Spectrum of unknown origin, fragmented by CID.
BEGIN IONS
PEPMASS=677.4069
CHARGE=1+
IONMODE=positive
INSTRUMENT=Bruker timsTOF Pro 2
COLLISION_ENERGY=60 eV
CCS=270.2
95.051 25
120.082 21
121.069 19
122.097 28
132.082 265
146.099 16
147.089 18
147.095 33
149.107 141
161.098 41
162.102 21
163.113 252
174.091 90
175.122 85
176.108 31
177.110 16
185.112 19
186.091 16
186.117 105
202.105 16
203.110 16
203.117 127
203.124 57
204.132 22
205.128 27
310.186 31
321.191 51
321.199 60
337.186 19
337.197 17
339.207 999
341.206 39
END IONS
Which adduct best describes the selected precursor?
[2M+H]+
Candidate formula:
C21H26N2O2
Which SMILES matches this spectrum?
CC(Oc1cccc(C(C)C)c1)C(=O)Nc1cccc2c1CNCC2
